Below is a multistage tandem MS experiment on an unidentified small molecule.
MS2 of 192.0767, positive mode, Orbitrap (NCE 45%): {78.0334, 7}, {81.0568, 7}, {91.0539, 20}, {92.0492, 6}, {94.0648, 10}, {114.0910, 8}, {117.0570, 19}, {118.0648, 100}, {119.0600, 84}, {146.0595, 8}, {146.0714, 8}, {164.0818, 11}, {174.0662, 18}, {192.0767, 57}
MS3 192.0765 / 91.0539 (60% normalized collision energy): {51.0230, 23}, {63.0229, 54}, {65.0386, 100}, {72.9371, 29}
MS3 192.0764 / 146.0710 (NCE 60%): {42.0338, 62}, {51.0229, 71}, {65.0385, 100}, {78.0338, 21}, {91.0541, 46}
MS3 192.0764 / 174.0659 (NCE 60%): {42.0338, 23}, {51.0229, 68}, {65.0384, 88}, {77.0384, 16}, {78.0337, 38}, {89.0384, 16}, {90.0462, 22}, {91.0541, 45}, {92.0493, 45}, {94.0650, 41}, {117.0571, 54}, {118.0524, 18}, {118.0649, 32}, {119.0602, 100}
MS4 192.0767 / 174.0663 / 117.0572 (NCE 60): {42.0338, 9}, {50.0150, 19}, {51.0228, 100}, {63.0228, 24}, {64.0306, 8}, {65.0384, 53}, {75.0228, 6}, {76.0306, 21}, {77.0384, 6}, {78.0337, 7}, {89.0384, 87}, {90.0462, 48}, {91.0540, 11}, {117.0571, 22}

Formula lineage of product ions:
C9H10N3O2+, minus CH2O2 gives C8H8N3+
C9H10N3O2+, minus H2O gives C9H8N3O+
1. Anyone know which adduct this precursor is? [M+H]+
2. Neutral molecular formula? C9H9N3O2
3. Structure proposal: Cn1ccc(-c2cc(C(=O)O)[nH]n2)c1
